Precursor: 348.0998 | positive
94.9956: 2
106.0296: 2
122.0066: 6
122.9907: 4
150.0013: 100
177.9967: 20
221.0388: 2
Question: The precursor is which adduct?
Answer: [M+H]+
Question: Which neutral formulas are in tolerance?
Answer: C14H16F3N3O2S (+2.9 ppm), C10H23FN3O3PS2 (+6.6 ppm), C14H14ClN7O2 (+8.0 ppm); 91 CHNOPSFCl formulas within 10 ppm
Question: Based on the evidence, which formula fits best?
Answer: C14H16F3N3O2S
Question: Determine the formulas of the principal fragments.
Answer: 177.9967 C8H4NO2S+; 150.0013 C7H4NOS+
Question: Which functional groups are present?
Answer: amide; tertiary amine; furan; thiazole; trifluoromethyl
Question: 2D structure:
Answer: CCN(CCNC(=O)c1cnc(-c2ccco2)s1)CC(F)(F)F
Question: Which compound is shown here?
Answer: N-{2-[ethyl(2,2,2-trifluoroethyl)amino]ethyl}-2-(furan-2-yl)-1,3-thiazole-5-carboxamide
Question: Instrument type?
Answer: Bruker timsTOF Pro 2
Question: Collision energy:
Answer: 60 eV
Question: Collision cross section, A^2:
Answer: 174.9
